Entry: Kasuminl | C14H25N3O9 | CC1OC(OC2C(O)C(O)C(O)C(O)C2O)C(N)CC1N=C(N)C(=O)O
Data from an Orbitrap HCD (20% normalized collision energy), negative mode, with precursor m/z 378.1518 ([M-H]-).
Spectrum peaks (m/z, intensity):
378.151 : 1.00 "C14H24N3O9-"
172.108 : 0.78 "C7H14N3O2-"
161.045 : 0.75 "C6H9O5-"
179.055 : 0.09 "C6H11O6-"
198.087 : 0.07 "C8H12N3O3-"
154.098 : 0.05 "C7H12N3O-"
128.071 : 0.04 "C6H10NO2-"
101.024 : 0.04 "C4H5O3-"
110.061 : 0.03 "C6H8NO-"
85.029 : 0.02 "C4H5O2-"
